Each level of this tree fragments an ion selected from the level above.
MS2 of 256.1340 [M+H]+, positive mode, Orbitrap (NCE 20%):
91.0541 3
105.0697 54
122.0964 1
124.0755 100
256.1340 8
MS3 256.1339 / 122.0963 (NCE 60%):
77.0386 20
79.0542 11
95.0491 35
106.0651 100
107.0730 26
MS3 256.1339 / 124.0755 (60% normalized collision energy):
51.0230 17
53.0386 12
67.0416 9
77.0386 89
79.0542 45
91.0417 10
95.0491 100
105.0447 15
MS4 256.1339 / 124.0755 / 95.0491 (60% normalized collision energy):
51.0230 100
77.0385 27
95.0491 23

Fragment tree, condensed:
C16H18NO2+, minus C8H6O2 gives C8H12N+
C16H18NO2+, minus C9H8O gives C7H10NO+, minus CH3N gives C6H7O+
{"formula": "C16H17NO2", "smiles": "Cc1ccc(O)c(NC(=O)CCc2ccccc2)c1"}
